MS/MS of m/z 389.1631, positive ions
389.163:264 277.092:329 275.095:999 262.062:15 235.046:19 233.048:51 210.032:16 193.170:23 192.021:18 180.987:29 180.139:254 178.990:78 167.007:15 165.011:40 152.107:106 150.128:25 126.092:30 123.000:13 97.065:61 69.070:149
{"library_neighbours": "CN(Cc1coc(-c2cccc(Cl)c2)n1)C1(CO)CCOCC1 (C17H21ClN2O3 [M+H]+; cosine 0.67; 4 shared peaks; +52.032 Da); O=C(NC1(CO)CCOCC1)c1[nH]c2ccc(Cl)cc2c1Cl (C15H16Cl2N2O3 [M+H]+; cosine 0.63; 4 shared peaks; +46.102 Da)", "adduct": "[M+H]+", "neutral_mass": "388.1554", "formula": "C21H25ClN2O3", "groups": "amide, benzene ring, pyrrolidine, furan, aryl chloride", "name": "7-chloro-N-methyl-N-{[1-(1-methylcyclobutanecarbonyl)pyrrolidin-2-yl]methyl}-1-benzofuran-2-carboxamide", "smiles": "CN(CC1CCCN1C(=O)C1(C)CCC1)C(=O)c1cc2cccc(Cl)c2o1", "instrument": "Bruker timsTOF Pro 2", "collision_energy": "stepped 20/40/60 eV", "ccs": "196.9"}
